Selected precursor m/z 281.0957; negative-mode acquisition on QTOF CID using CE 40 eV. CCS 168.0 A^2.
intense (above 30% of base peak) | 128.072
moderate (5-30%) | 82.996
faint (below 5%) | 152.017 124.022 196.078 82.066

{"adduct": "[M-H]-", "candidate_formulas": "C13H18N2O3S (-3.0 ppm), C13H15F5O (-4.7 ppm), C7H16FN6O3P (+8.6 ppm); 33 CHNOPSFCl formulas within 10 ppm", "formula": "C13H18N2O3S", "smiles": "n1c(CCC(=O)N2CCCC2(C)C(=O)O)csc1C", "name": "2-methyl-1-[3-(2-methyl-1,3-thiazol-4-yl)propanoyl]pyrrolidine-2-carboxylic acid"}
